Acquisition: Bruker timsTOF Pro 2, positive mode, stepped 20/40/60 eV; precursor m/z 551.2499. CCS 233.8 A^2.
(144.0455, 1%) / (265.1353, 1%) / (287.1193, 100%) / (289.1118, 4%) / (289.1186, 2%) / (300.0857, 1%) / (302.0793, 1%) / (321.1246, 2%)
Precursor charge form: [2M+Na]+. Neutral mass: 264.1296. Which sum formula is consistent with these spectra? C14H20N2OS. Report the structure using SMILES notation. Cc1ccc(SCCNC(=O)NCC2CC2)cc1.
